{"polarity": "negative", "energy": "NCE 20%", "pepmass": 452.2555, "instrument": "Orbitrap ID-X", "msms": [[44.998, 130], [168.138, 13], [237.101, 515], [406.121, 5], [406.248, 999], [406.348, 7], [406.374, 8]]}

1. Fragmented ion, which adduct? [M+HCOO]-
2. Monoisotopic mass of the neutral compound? 407.2573
3. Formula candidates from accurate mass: C25H33N3O2 (0.0 ppm), C17H34F5N3O2 (+0.4 ppm), C15H31F2N9O2 (+1.0 ppm), C17H37N5O4S (+1.6 ppm), C22H34FN3O3 (-2.8 ppm); 19 CHNOPSFCl formulas within 5 ppm
4. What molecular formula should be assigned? C25H33N3O2
5. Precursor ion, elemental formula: C26H34N3O4-
6. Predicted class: Organic acids and derivatives / Carboxylic acids and derivatives
7. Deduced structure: CC(C)C1CCC(C(=O)NC(Cc2ccccc2)C(=O)NCc2cccnc2)CC1
8. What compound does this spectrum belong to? trans-N-[(2R)-1-oxo-3-phenyl-1-(pyridin-3-ylmethylamino)propan-2-yl]-4-propan-2-ylcyclohexane-1-carboxamide
